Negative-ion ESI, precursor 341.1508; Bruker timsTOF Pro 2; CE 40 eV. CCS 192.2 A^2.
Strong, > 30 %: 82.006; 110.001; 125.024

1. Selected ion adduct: [M-H]-
2. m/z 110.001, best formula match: C5H2O3-
3. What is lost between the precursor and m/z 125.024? C13H16N2O
4. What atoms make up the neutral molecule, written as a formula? C19H22N2O4
5. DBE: 10
6. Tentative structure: COc1coc(C(=O)NC2CN(Cc3ccccc3)CC2C)cc1=O
